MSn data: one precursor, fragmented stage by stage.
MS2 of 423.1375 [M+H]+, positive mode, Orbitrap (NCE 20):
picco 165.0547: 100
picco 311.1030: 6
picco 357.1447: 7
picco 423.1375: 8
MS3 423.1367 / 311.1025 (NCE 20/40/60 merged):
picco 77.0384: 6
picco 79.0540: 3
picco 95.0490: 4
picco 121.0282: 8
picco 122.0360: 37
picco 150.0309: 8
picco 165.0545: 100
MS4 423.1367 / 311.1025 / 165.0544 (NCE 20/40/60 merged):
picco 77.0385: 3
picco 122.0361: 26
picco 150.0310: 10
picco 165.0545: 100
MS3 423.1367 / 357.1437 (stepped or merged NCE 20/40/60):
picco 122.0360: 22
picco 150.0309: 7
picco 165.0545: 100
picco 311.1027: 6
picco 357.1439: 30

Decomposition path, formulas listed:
C23H23N2O4S+, minus C6H8S gives C17H15N2O4+, minus C8H6N2O gives C9H9O3+
Formula	C23H22N2O4S
Smiles	COc1cccc(C(=O)Nc2ccc3c(c2)N(C(=O)c2cccs2)CCC3)c1OC
